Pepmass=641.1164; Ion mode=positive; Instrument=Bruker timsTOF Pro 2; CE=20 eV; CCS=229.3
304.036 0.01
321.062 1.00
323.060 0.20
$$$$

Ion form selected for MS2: [2M+H]+. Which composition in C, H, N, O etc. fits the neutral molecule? C13H12ClF3N2O2. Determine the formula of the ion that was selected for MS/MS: C26H25Cl2F6N4O4+.
